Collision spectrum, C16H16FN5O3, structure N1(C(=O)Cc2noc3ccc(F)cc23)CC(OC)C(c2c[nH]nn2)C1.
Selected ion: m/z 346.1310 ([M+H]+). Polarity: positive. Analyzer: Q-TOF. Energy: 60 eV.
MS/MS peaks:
(151.0195,99)
(150.0354,442)
(148.0311,166)
(137.0830,196)
(123.0295,236)
(122.0406,652)
(120.0249,276)
(109.0509,89)
(108.0687,264)
(107.0611,299)
(102.0346,218)
(100.0187,98)
(95.0299,1000)
(92.0504,340)
(82.0660,210)
(80.0502,619)
(79.0424,72)
(75.0237,215)
(74.0159,78)
(68.0505,140)
